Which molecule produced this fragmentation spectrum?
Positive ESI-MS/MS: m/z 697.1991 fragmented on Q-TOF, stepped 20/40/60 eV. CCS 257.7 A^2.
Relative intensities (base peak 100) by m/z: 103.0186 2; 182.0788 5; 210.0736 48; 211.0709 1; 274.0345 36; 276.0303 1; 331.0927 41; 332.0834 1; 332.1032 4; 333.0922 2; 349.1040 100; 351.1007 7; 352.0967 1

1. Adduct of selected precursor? [2M+H]+
2. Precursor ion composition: C28H37F4N4O8S2+
3. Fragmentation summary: 274.0345 C11H10F2NO3S+
4. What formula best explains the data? C14H18F2N2O4S
5. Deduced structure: CC(O)CNS(=O)(=O)c1ccc(C(=O)N2CC(F)C(F)C2)cc1
